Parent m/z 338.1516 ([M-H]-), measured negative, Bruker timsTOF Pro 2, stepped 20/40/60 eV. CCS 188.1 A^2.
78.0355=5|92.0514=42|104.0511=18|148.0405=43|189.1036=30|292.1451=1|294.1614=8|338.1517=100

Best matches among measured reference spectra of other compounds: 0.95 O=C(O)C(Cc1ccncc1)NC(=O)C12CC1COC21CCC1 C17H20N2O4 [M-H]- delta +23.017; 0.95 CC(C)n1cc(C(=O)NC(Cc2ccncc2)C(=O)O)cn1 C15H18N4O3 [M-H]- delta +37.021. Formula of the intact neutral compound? C19H21N3O3. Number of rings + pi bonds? 11. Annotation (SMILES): O=C(NC(Cc1ccncc1)C(=O)O)c1cccc(N2CCCC2)c1. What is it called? 3-(pyridin-4-yl)-2-{[3-(pyrrolidin-1-yl)phenyl]formamido}propanoic acid.
